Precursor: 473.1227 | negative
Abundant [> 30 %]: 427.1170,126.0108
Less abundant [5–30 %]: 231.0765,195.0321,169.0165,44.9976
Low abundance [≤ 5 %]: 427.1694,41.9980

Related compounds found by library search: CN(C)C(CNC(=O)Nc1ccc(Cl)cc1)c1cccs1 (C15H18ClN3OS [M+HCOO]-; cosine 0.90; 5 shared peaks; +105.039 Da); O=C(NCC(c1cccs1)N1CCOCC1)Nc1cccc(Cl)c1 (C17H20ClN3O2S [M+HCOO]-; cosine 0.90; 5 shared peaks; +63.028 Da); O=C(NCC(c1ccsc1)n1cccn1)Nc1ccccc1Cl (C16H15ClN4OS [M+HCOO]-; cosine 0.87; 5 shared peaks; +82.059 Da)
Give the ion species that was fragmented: [M+HCOO]-
Mass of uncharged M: 428.1251
Which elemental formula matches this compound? C21H21ClN4O4
Give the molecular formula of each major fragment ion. 427.1170 C21H20ClN4O4-, 231.0765 C12H11N2O3-, 41.9980 CNO-
Which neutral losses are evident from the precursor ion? CH2O2 (formic acid from the adduct) to 427.1170
Which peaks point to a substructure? 41.9980 = cyanate
Connectivity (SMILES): COc1ccc(-c2ccc(=O)n(CCNC(=O)Nc3ccccc3Cl)n2)cc1OC
Instrument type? Orbitrap ID-X
Collision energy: NCE 15%
